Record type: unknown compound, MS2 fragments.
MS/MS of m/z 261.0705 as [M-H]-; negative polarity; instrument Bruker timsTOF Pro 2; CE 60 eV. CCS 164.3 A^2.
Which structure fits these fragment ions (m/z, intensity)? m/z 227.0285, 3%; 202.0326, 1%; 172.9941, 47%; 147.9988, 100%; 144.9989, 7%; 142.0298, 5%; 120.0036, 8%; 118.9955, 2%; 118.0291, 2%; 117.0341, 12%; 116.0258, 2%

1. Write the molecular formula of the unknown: C13H14N2O2S
2. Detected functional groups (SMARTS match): amide; phenol; benzene ring; thiazole
3. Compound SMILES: CC(C)c1nc(-c2ccc(O)c(C(N)=O)c2)cs1
